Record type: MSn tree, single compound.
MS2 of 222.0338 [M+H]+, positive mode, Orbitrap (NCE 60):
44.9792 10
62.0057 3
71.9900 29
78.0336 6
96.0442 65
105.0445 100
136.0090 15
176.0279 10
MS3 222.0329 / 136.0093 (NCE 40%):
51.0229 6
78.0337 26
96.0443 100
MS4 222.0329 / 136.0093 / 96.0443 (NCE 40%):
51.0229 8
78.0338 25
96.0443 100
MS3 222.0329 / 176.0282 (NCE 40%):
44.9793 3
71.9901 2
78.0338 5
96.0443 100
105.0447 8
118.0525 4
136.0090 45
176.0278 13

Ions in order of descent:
C9H8N3O2S+, minus CH2O2 gives C8H6N3S+
- Which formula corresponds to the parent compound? C9H7N3O2S
- Best-matching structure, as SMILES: O=C(O)c1csc(Nc2ccccn2)n1
